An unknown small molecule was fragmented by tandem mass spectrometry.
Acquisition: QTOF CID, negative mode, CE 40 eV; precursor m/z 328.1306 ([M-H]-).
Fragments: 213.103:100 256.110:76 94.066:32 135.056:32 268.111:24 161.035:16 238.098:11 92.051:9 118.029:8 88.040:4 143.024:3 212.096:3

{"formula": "C17H19N3O4", "smiles": "Cc1ccc(C(=O)Nc2ccc(C(=O)NCCC(=O)O)cc2)n1C", "name": "3-{[4-(1,5-dimethyl-1H-pyrrole-2-amido)phenyl]formamido}propanoic acid"}
